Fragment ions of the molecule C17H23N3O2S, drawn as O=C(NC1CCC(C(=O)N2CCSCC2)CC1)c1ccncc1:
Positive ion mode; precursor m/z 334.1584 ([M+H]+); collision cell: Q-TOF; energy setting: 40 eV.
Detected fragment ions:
strong (>30%): 106.029 [C6H4NO+] 104.053 [C4H10NS+] 81.070 [C6H9+]
medium (5-30%): 123.056 [C6H7N2O+] 78.034 [C5H4N+] 231.113 [C13H15N2O2+] 203.119 [C12H15N2O+]
weak (<5%): 130.033 [C5H8NOS+] 79.054 [C6H7+] 76.022 [C2H6NS+] 80.050 [C5H6N+]
Ion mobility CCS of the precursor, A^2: 187.2
